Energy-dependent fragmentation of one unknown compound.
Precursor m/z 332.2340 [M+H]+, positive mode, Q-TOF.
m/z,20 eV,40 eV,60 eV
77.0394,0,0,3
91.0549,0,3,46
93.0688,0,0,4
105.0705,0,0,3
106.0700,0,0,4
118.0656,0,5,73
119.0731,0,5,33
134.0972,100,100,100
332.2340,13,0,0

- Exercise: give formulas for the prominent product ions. 134.0972 C9H12N+; 119.0731 C8H9N+; 118.0656 C8H8N+; 91.0549 C7H7+
- Molecular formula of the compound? C19H29N3O2
- Structure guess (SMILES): CN(C)c1ccccc1CN1CCCCC1C(=O)N1CCOCC1
- Name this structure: N,N-dimethyl-2-{[2-(morpholine-4-carbonyl)piperidin-1-yl]methyl}aniline
